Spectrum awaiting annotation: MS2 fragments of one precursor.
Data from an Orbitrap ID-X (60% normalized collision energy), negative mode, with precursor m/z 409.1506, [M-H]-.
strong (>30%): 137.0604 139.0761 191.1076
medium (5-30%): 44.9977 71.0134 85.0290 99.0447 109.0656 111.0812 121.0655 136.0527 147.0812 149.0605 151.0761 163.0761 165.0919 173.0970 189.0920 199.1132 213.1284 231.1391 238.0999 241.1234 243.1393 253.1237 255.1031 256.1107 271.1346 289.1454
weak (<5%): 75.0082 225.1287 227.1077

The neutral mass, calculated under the [M-H]- assumption, is 409.1506 + 1.0073 = 410.1579 Da.
The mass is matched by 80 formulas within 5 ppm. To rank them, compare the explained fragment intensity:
C20H26O9 +0.5 ppm, 100%
C21H30O4S2 -1.6 ppm, 100%
C21H22N4O5 -2.8 ppm, 100%
Parsimony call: C20H26O9 (+0.5 ppm, RDBE 8) beats C21H30O4S2, which covers the fragments equally but needs more heteroatom kinds.
Explaining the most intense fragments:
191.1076 C12H15O2-, loss of C8H10O7
149.0605 C9H9O2-, loss of C11H16O7
139.0761 C8H11O2-, loss of C12H14O7
137.0604 C8H9O2-, loss of C12H16O7
121.0655 C8H9O-, loss of C12H16O8
Suggested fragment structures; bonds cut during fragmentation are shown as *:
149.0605 *CC1C(C)=CC(=O)C(O)C1(*)C
139.0761 *C1C(C)=CC(=O)C(O)C1(*)C
137.0604 *C1C(C)=CC(=O)C(O)C1(*)C
Predicted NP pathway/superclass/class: Terpenoids > Triterpenoids
What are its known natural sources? Eurycoma longifolia, Eurycoma harmandiana
Spectrum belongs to 13,21-dihydroeurycomanone (C20H26O9); structure given as CC1=CC(=O)C(O)C2(C)C1CC1OC(=O)C(O)C3(O)C(C)C(O)C4(O)OCC13C42.
